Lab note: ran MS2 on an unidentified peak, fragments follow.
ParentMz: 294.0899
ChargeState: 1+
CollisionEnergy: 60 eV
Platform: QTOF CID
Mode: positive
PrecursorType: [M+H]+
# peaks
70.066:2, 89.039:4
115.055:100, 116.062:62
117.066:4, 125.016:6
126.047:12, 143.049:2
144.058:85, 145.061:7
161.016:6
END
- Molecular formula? C15H16ClNO3
- SMILES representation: O=C(O)C1CCCN1C(=O)C1CC1c1ccccc1Cl
- Identify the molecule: 1-[2-(2-chlorophenyl)cyclopropanecarbonyl]pyrrolidine-2-carboxylic acid
